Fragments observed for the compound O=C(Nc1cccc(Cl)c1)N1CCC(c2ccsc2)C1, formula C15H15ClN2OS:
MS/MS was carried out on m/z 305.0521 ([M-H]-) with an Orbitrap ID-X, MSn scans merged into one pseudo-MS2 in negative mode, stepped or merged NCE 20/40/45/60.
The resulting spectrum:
41.9983 14 CNO-
65.9984 5 C3NO-
74.0035 2
109.0115 3 C6H5S-
116.0140 4 C7H2NO-
126.0111 30 C6H5ClN-
151.9905 42 C7H3ClNO-
305.0521 100 C15H14ClN2OS-
